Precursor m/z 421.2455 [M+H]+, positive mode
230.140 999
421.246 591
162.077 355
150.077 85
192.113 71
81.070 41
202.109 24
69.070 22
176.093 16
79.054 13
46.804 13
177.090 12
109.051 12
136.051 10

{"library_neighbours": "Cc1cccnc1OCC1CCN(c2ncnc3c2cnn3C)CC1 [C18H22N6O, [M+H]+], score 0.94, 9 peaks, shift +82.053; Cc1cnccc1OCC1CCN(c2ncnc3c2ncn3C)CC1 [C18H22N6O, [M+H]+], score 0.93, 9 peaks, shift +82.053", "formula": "C22H28N8O", "rdbe": "13", "smiles": "Cc1cc(N2CCC(COc3ccc4nc(C(C)(C)C)cn4n3)CC2)n2ncnc2n1", "instrument": "Orbitrap ID-X", "collision_energy": "stepped or merged NCE 20/45/60"}
